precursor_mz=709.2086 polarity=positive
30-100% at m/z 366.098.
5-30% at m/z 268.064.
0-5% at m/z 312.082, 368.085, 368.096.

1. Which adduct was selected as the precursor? [2M+Na]+
2. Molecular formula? C15H21NO6S
3. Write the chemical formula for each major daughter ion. 366.098 C15H21NNaO6S+; 268.064 C12H14NO4S+
4. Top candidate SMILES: COCc1ccc(OC)c(S(=O)(=O)N(C)C2CC(C(=O)O)C2)c1
5. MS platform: Bruker timsTOF Pro 2
6. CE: 60 eV
7. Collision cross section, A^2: 252.7
